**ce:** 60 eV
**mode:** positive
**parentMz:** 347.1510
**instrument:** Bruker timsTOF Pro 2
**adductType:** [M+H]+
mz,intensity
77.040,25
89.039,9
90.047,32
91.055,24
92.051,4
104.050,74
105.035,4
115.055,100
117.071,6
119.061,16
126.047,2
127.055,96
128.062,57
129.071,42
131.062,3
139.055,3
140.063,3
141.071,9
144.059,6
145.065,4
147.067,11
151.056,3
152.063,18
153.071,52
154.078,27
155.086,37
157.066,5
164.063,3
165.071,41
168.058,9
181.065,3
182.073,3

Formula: C20H18N4O2. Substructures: alcohol; benzene ring. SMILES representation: n1nn(CC(O)COc2cccc3ccccc23)nc1-c1ccccc1. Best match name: 1-(naphthalen-1-yloxy)-3-(5-phenyl-2H-1,2,3,4-tetrazol-2-yl)propan-2-ol.
